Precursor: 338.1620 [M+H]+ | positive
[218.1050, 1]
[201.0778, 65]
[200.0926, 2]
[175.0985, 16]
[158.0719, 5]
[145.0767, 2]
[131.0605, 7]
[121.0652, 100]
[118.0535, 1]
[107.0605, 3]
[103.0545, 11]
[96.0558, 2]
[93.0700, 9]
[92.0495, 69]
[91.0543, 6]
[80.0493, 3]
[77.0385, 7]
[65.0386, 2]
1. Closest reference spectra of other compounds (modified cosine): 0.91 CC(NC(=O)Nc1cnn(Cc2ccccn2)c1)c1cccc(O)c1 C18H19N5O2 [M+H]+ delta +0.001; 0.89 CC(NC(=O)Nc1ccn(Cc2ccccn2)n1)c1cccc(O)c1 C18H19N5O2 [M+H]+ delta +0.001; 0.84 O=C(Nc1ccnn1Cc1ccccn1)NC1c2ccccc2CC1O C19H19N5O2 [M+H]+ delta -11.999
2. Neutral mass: 337.1539
3. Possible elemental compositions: C18H19N5O2 (+2.5 ppm), C12H21F2N5O4 (-4.3 ppm), C13H20ClN9 (+5.1 ppm); 37 CHNOPSFCl formulas within 10 ppm
4. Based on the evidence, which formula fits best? C18H19N5O2
5. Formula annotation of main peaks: 201.0778 C10H9N4O+, 121.0652 C8H9O+, 92.0495 C6H6N+
6. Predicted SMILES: O=C(NCCc1ccccc1O)Nc1ccn(Cc2ccccn2)n1
7. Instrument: Bruker timsTOF Pro 2
8. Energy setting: 40 eV
9. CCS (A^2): 179.7
